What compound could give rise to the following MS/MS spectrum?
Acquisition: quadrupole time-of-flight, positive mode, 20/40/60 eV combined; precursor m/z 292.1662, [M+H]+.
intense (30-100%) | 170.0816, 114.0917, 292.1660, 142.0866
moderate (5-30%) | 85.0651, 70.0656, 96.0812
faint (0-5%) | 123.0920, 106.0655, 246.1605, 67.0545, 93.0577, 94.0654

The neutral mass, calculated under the [M+H]+ assumption, is 292.1662 - 1.0073 = 291.1589 Da.
The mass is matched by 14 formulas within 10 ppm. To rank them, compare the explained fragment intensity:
C15H21N3O3 +2.2 ppm, 100%
C12H22FN3O4 -1.8 ppm, 98%
C12H25N3O3S -9.4 ppm, 98%
Tied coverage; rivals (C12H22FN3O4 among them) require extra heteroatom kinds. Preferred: C15H21N3O3, +2.2 ppm, RDBE 7.
Fragment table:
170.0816 C8H12NO3+, loss of C7H10N2
142.0866 C7H12NO2+, loss of C8H10N2O
123.0920 C7H11N2+, loss of C8H11NO3
114.0917 C6H12NO+, loss of C9H10N2O2
106.0655 C7H8N+, loss of C8H14N2O3
96.0812 C6H10N+, loss of C9H12N2O3
85.0651 C5H9O+, loss of C10H13N3O2
70.0656 C4H8N+, loss of C11H14N2O3
Annotation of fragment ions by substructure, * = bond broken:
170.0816 *C(=O)CN1CCCCC(O)C1=O
142.0866 *CN1CCCCC(O)C1=O
123.0920 *NCCc1cccnc1
106.0655 *CCc1cccnc1
It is 2-(3-hydroxy-2-oxoazepan-1-yl)-N-[2-(pyridin-3-yl)ethyl]acetamide, C15H21N3O3; SMILES string O=C(CN1CCCCC(O)C1=O)NCCc1cccnc1.
